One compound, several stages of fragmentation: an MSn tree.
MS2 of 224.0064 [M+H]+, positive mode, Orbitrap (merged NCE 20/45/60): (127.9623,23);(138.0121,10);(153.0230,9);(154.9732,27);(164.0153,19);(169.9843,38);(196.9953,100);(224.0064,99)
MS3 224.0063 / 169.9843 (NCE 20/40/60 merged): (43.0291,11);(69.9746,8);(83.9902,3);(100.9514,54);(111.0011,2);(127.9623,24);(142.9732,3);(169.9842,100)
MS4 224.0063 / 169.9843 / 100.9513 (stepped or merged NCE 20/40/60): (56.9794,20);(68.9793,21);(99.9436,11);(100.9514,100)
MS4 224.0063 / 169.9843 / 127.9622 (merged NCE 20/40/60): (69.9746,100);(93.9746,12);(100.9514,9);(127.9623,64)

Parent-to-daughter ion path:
C7H6N5S2+, minus C2H2N2 gives C5H4N3S2+, minus CH2N2 gives C4H2NS2+
Formula: C7H5N5S2
Smiles: N#CSc1cc(SC#N)c(N)nc1N
